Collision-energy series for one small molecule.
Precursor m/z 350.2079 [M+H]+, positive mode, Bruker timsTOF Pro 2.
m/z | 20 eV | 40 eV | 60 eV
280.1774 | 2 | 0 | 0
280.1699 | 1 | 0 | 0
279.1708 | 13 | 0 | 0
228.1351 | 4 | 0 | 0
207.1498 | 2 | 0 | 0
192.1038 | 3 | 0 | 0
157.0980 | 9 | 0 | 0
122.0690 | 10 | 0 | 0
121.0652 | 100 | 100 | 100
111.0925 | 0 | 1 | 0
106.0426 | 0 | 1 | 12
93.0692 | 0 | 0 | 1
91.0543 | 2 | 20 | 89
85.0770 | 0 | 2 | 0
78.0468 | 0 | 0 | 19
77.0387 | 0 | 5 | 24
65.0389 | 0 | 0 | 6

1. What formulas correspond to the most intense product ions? 279.1708 C15H23N2O3+; 121.0652 C8H9O+; 91.0543 C7H7+; 78.0468 C6H6+; 77.0387 C6H5+
2. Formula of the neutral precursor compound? C18H27N3O4
3. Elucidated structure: CCNC(=O)N1CCN(C(=O)C(C)OCc2cccc(OC)c2)CC1
